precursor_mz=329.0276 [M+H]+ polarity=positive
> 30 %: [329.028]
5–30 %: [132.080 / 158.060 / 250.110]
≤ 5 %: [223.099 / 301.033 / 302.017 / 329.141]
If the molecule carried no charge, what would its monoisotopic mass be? 328.0211. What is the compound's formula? C16H13BrN2O. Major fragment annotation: 250.110 C16H14N2O+, 158.060 C10H8NO+, 132.080 C9H10N+. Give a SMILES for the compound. c1cc(C)ccc1C1C=NN(c2ccc(Br)cc2)C1=O. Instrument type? Orbitrap ID-X. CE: NCE 20.
